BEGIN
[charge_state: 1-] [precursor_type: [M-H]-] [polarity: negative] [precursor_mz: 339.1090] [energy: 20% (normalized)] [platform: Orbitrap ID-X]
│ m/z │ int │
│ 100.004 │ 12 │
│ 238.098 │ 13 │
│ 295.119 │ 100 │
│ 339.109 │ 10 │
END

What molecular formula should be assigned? C17H16N4O4. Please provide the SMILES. O=C(O)CNC(=O)c1c(=O)cc(CCc2ccccc2)n2[nH]cnc12. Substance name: Enarodustat.
